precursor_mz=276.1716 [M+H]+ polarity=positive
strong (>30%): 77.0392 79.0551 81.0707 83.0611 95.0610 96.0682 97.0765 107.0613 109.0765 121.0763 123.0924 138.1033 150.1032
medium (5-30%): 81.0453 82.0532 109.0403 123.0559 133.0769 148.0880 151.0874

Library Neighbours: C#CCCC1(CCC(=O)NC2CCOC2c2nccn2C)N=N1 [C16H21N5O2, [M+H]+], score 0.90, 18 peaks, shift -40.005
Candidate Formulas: C8H21N9S (+0.9 ppm), C13H26NO3P (-2.6 ppm), C15H21N3O2 (+3.4 ppm); 10 CHNOPSFCl formulas within 10 ppm
Formula: C15H21N3O2
Precursor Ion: C15H22N3O2+
Fragments: 123.0924 C7H11N2+, 121.0763 C7H9N2+, 109.0765 C6H9N2+, 79.0551 C6H7+, 77.0392 C6H5+
Groups: amide, imidazole
Smiles: c1(C2OCCC2NC(=O)C2CC2C2CC2)nccn1C
Name: N-[(2S,3S)-2-(1-methyl-1H-imidazol-2-yl)oxolan-3-yl]-[1,1'-bi(cyclopropane)]-2-carboxamide
Instrument: Bruker timsTOF Pro 2
Collision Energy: 60 eV
Ccs: 168.1
